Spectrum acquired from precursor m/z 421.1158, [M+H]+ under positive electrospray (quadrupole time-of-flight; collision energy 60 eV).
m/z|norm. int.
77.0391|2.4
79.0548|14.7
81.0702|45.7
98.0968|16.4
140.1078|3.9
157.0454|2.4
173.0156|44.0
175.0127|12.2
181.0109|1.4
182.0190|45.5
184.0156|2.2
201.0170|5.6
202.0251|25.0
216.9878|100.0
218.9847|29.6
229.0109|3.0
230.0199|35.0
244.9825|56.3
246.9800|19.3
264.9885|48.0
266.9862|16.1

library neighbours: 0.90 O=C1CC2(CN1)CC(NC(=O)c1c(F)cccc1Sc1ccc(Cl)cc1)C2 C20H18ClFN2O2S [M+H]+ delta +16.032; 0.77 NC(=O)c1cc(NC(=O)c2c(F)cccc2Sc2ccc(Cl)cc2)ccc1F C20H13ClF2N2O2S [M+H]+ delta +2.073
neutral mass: 420.1075
formula: C21H22ClFN2O2S
fragments: 264.9885 C13H7ClFOS+, 244.9825 C13H6ClOS+, 216.9878 C12H6ClS+, 202.0251 C12H7FS+, 81.0702 C6H9+
smiles: CC(=O)NC1CCC(NC(=O)c2c(F)cccc2Sc2ccc(Cl)cc2)CC1
